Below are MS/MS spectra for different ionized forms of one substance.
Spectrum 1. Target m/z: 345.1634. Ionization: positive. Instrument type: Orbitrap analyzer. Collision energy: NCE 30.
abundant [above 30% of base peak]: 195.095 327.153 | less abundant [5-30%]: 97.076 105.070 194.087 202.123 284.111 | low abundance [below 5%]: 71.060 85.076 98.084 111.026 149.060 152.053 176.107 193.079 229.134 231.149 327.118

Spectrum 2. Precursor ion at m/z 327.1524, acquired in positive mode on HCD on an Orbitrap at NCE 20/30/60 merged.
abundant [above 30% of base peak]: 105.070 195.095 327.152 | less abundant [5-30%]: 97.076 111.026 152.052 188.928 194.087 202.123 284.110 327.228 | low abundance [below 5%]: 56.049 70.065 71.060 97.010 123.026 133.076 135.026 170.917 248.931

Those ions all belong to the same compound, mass 344.1561 from 345.1634 as [M+H]+, 344.1557 from 327.1524 as [M+H-H2O]+.
Provide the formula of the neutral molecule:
C19H24N2O2S
Exercise: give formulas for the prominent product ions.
from the [M+H-H2O]+ precursor, 195.095 C10H15N2S+; 152.052 C8H10NS+; 111.026 C6H7S+; 105.070 C8H9+; 97.076 C5H9N2+
Predicted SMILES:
Cc1cccc(CC(=O)N2CCN(CC(O)c3cccs3)CC2)c1
